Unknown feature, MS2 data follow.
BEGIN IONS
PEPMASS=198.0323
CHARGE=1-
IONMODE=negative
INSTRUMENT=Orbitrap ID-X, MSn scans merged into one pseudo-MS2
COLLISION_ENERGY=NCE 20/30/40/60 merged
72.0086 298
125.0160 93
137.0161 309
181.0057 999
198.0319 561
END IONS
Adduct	[M-H]-
Formula	C9H10ClNO2
Smiles	NC(Cc1ccc(Cl)cc1)C(=O)O
Name	Fenclonine
